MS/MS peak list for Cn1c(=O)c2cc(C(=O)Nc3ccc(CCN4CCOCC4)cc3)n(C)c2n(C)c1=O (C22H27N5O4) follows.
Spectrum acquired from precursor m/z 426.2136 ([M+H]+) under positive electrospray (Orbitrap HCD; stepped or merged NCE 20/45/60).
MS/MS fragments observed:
over 30%	220.0718 [C10H10N3O3+]
5 to 30%	426.2129 [C22H28N5O4+], 163.0502 [C8H7N2O2+], 192.0768 [C9H10N3O2+], 339.1447 [C18H19N4O3+]
up to 5%	94.0287, 66.0338 [C4H4N+], 151.0502
